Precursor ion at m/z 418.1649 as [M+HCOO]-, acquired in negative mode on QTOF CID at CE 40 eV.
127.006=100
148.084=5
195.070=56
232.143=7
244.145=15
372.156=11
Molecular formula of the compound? C19H24ClN5O
For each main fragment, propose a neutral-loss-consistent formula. 372.156 C19H23ClN5O-; 244.145 C14H18N3O-; 195.070 C10H12ClN2-; 127.006 C5H4ClN2-
Q: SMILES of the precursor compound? Cn1cc2c(n1)CCCC2NC(=O)C1CCN(c2ccc(Cl)cn2)CC1
Exam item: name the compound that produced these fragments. 1-(5-chloropyridin-2-yl)-N-(2-methyl-4,5,6,7-tetrahydro-2H-indazol-4-yl)piperidine-4-carboxamide
